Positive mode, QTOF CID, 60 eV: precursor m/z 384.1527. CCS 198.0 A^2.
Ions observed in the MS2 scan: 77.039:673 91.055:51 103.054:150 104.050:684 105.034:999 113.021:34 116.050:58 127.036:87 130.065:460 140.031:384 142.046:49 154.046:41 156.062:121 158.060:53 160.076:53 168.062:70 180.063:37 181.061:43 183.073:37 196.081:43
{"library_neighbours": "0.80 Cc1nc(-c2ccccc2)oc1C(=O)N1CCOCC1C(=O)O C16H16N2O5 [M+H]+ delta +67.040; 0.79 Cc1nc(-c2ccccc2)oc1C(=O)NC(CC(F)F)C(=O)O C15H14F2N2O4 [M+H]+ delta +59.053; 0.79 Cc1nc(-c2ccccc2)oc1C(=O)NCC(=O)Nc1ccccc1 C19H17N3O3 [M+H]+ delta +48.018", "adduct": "[M+H]+", "formula": "C21H19F2N3O2", "fragments": "156.062 C8H8F2N+; 140.031 C7H4F2N+; 130.065 C9H8N+; 104.050 C7H6N+; 77.039 C6H5+", "groups": "amide, aniline nitrogen, benzene ring, piperazine, aryl fluoride", "smiles": "Cc1nc(-c2ccccc2)oc1C(=O)N1CCN(c2cc(F)ccc2F)CC1", "name": "1-(2,5-difluorophenyl)-4-(4-methyl-2-phenyl-1,3-oxazole-5-carbonyl)piperazine"}
